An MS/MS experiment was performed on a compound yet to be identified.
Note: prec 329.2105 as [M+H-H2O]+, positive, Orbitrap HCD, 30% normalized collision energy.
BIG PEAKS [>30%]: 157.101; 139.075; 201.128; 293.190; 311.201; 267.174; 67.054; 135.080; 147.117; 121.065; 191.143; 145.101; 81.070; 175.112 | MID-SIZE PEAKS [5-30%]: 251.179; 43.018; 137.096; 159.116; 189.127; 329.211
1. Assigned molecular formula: C21H30O4
2. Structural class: Oxosteroids
3. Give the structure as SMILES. CC(=O)C1=CCC2C3CC=C4CC(O)CC(O)C4(C)C3C(O)CC12C
